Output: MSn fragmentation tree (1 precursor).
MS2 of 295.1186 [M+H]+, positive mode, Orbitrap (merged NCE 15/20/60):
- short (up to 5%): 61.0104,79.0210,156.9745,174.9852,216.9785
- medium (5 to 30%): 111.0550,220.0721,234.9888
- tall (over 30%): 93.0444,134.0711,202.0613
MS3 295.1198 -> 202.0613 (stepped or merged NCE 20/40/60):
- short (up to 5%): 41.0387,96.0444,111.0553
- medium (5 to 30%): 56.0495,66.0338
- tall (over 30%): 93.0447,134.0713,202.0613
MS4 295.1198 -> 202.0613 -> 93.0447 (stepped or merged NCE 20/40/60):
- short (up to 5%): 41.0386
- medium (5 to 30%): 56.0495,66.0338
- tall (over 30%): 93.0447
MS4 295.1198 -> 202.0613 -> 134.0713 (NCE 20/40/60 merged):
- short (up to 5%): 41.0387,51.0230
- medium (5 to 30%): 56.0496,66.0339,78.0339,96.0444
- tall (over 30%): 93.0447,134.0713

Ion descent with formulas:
C16H15N4O2+ -(C6H7N)-> C10H8N3O2+ -(C3O2)-> C7H8N3+
formula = C16H14N4O2
smiles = Cc1[nH]n(-c2ccccn2)c(=O)c1C(=O)Nc1ccccc1
name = DMT1 blocker 1
